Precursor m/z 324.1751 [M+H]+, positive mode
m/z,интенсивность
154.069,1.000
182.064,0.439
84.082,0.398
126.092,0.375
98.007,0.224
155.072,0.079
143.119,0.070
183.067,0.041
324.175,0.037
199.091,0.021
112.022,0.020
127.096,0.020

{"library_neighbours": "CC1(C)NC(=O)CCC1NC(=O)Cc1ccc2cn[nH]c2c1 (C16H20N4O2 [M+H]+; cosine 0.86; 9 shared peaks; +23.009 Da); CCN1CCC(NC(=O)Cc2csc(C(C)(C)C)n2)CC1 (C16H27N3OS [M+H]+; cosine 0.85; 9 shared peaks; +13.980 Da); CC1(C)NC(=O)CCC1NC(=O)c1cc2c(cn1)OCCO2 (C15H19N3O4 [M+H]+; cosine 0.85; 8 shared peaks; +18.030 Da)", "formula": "C16H25N3O2S", "fragments": "182.064 C9H12NOS+, 154.069 C8H12NS+, 84.082 C5H10N+", "diagnostic_ions": "84.082 = tetrahydropyridinium (piperidine type)", "groups": "amide; piperidine; thiazole", "smiles": "CC(=O)N1CCC(NC(=O)Cc2csc(C(C)(C)C)n2)CC1", "instrument": "Bruker timsTOF Pro 2", "collision_energy": "40 eV"}
